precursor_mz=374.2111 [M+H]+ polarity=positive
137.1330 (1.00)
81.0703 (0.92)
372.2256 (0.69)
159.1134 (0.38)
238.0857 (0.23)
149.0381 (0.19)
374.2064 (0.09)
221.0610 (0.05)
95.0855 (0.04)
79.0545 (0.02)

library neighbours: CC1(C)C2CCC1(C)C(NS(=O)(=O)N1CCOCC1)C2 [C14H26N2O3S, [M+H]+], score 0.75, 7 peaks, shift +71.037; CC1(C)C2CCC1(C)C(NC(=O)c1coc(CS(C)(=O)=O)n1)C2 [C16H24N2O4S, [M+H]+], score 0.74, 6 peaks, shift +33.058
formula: C17H31N3O4S
precursor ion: C17H32N3O4S+
fragments: 238.0857 C7H16N3O4S+, 159.1134 C7H15N2O2+, 149.0381 C4H9N2O2S+, 137.1330 C10H17+, 81.0703 C6H9+
smiles: CCOC(=O)N1CCN(S(=O)(=O)NC2CC3CCC2(C)C3(C)C)CC1
instrument: Bruker timsTOF Pro 2
collision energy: 20 eV
ccs: 192.8
